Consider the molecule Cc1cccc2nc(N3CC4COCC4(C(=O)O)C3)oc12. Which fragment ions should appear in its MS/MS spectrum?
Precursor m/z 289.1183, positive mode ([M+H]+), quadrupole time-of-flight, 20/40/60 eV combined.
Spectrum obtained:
- dominant (>30%): 289.1190 [C15H17N2O4+]
- intermediate (5-30%): 161.0714 [C9H9N2O+] / 243.1133 [C14H15N2O2+] / 175.0871 [C10H11N2O+] / 213.1029 [C13H13N2O+] / 271.1085 [C15H15N2O3+]
- minor (<5%): 83.0498 [C5H7O+] / 134.0605 [C8H8NO+] / 107.0499 [C7H7O+] / 148.0644 [C8H8N2O+] / 77.0392 [C6H5+] / 91.0548 [C7H7+]
